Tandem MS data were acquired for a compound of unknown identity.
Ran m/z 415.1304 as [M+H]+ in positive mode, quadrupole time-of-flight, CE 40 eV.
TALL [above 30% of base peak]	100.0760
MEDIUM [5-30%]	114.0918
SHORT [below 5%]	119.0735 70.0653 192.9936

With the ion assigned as [M+H]+, the free molecule has mass 415.1304 - 1.0073 = 414.1231.
213 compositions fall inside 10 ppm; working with C19H21F3N2O3S (+1.5 ppm; RDBE 9).
Explaining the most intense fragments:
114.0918 C6H12NO+, loss of C13H10F3NO2S
100.0760 C5H10NO+, loss of C14H12F3NO2S; methylene-morpholinium
Confirmed: O=S(=O)(c1ccc(C(F)(F)F)cc1)N(CCN1CCOCC1)c1ccccc1 (C19H21F3N2O3S).
